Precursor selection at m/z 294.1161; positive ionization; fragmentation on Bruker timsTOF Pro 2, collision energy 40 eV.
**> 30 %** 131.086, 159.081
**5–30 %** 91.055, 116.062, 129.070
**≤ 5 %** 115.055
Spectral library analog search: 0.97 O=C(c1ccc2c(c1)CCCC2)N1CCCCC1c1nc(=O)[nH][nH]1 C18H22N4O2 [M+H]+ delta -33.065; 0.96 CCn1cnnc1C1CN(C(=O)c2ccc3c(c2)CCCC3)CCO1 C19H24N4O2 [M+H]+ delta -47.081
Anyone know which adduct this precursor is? [M+H]+
Based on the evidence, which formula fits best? C15H19NO3S
What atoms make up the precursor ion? C15H20NO3S+
Note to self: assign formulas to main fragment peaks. 159.081 C11H11O+; 131.086 C10H11+; 129.070 C10H9+; 116.062 C9H8+; 91.055 C7H7+
Do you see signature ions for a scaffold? 91.055 = benzyl/tropylium
Structure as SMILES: c12cc(C(=O)N3CCS(=O)(=O)CC3)ccc1CCCC2
